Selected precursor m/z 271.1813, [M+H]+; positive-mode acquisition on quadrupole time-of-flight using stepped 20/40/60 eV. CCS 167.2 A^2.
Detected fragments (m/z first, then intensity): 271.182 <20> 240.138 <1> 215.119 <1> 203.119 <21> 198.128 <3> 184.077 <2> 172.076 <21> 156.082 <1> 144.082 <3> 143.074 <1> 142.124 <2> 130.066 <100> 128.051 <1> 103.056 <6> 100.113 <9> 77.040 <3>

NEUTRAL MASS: 270.1732
PRECURSOR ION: C17H23N2O+
FRAGMENTS: 203.119 C12H15N2O+; 172.076 C11H10NO+; 130.066 C9H8N+
DIAGNOSTIC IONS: 77.040 = phenyl
FORMULA: C17H22N2O
RDBE: 8
GROUPS: amide; benzene ring; indole
SMILES: CC(C1CC1)N(C)C(=O)CCc1ccc2[nH]ccc2c1
